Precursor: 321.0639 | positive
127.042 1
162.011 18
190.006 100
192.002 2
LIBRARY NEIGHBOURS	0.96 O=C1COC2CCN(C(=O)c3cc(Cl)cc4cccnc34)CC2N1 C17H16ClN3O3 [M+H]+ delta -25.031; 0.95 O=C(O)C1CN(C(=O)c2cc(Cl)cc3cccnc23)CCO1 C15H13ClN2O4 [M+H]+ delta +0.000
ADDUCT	[M+H]+
CANDIDATE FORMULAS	C15H13ClN2O4 (+0.7 ppm), C12H17Cl2F3O2 (+2.7 ppm), C18H12ClF3 (-4.2 ppm), C10H13FN4O5S (-7.6 ppm); 87 CHNOPSFCl formulas within 10 ppm
FORMULA	C15H13ClN2O4
FRAGMENTS	190.006 C10H5ClNO+; 162.011 C9H5ClN+
SMILES	O=C(O)C1CN(C(=O)c2ccc(Cl)c3cccnc23)CCO1
NAME	4-(5-chloroquinoline-8-carbonyl)morpholine-2-carboxylic acid
INSTRUMENT	Bruker timsTOF Pro 2
COLLISION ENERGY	40 eV
CCS	165.2
